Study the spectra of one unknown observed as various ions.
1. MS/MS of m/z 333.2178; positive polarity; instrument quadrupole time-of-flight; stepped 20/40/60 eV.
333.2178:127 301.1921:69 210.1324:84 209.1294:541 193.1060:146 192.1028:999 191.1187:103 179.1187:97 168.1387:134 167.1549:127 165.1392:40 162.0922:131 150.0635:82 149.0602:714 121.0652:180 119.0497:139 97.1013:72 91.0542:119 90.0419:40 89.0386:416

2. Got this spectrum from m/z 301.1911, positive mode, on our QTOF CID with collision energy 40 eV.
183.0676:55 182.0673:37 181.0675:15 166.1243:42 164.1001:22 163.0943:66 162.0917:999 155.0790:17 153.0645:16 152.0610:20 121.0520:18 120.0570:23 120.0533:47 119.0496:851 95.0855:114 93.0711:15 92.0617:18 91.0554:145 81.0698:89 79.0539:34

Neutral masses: 332.2105 from 333.2178 as [M+H]+; 332.2100 from 301.1911 as [M+H-CH3OH]+.
Give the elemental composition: C19H28N2O3. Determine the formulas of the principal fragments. from the [M+H-CH3OH]+ precursor, 162.0917 C10H12NO+; 119.0496 C8H7O+; 95.0855 C7H11+; 91.0554 C7H7+; 81.0698 C6H9+. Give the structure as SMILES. COCc1cccc(C(=O)NCCNC(=O)CC2CCCCC2)c1.
